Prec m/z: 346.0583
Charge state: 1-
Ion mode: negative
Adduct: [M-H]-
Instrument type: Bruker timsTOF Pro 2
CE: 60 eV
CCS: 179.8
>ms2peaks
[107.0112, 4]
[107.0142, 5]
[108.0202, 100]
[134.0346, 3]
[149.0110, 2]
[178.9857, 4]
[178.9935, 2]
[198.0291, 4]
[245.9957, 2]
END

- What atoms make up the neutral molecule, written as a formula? C14H13ClF3N3O2
- Sum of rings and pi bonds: 8
- Proposed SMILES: COCCn1cc(NC(=O)c2cc(Cl)cc(C(F)(F)F)c2)cn1
- Compound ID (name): 3-chloro-N-[1-(2-methoxyethyl)-1H-pyrazol-4-yl]-5-(trifluoromethyl)benzamide
